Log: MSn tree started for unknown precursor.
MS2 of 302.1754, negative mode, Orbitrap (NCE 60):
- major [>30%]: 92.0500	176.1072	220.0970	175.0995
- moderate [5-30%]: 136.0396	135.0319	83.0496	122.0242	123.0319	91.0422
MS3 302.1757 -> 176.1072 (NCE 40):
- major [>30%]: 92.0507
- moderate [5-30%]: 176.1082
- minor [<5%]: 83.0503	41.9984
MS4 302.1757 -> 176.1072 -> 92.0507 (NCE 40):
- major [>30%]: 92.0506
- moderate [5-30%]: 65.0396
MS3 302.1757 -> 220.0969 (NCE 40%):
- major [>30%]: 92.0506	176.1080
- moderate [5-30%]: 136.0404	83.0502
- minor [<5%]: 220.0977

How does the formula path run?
C18H24NO3- -(C7H10O2)-> C11H14NO- -(C5H8O)-> C6H6N-
C18H24NO3- -(C6H10)-> C12H14NO3-
{"adduct": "[M-H]-", "formula": "C18H25NO3", "smiles": "CCCCC(=O)Nc1ccc(C(=O)OC2CCCCC2)cc1"}
